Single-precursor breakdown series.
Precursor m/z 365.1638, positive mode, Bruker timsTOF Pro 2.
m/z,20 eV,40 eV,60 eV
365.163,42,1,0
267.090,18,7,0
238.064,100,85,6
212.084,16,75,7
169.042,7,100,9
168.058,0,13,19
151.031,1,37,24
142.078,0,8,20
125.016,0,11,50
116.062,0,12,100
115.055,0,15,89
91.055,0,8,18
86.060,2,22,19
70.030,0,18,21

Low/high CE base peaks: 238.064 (C12H13ClNO2+) / 116.062 (C9H8+).
ADDUCT: [M+H]+
FRAGMENTS: 267.090 C13H16ClN2O2+; 238.064 C12H13ClNO2+; 212.084 C11H15ClNO+; 169.042 C9H10ClO+; 168.058 C9H11ClN+; 151.031 C9H8Cl+; 142.078 C11H10+; 125.016 C7H6Cl+
FORMULA: C19H25ClN2O3
SMILES: C=CC1OCCC1CNC(=O)N1CCOC(c2cccc(Cl)c2)C1C
